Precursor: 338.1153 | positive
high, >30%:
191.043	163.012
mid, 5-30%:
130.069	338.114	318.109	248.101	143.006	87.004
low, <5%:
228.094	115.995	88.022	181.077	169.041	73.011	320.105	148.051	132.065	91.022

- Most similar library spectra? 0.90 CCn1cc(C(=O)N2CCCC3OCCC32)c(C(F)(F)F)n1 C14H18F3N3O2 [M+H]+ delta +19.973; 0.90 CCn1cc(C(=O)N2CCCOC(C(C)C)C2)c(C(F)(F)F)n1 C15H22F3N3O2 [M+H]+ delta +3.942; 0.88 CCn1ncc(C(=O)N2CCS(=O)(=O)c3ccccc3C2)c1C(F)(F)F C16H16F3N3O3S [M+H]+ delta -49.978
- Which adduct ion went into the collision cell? [M+H]+
- State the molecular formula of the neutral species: C13H18F3N3O2S
- Determine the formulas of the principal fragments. 318.109 C13H18F2N3O2S+; 248.101 C10H13F3N3O+; 191.043 C7H6F3N2O+; 163.012 C5H2F3N2O+; 130.069 C6H12NS+
- What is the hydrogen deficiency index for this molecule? 5
- Output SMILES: CCn1cc(C(=O)N2CC(C)S(=O)C(C)C2)c(C(F)(F)F)n1
- Identify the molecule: 4-[1-ethyl-3-(trifluoromethyl)-1H-pyrazole-4-carbonyl]-2,6-dimethyl-1lambda4-thiomorpholin-1-one
- Instrument: Bruker timsTOF Pro 2
- CE: 20/40/60 eV combined
- CCS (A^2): 172.6
